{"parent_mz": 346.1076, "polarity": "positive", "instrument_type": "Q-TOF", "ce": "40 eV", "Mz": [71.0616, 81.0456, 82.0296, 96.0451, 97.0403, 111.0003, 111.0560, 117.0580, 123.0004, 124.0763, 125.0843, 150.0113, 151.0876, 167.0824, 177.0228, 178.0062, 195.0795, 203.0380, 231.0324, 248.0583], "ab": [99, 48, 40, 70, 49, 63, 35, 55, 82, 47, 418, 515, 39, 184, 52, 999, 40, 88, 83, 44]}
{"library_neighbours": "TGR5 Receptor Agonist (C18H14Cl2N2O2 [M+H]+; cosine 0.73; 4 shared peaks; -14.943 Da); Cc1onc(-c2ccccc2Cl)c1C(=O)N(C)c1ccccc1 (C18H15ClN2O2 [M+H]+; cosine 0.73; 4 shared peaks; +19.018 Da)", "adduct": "[M+H]+", "formula": "C16H16ClN5O2", "fragments": "167.0824 C8H11N2O2+; 111.0003 C6H4Cl+; 97.0403 C4H5N2O+; 96.0451 C5H6NO+; 71.0616 C3H7N2+", "smiles": "CCCc1ncc(CNC(=O)c2cn(-c3ccccc3Cl)nn2)o1"}
